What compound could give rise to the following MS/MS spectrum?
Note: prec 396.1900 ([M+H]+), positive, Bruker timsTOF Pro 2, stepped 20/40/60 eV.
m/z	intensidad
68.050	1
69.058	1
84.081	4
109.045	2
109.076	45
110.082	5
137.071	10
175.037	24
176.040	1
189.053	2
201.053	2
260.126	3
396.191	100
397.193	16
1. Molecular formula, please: C20H24F3N3O2
2. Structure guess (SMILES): Cc1n[nH]c(C)c1CC(=O)N1CCCC1(C)Cc1ccc(OC(F)(F)F)cc1
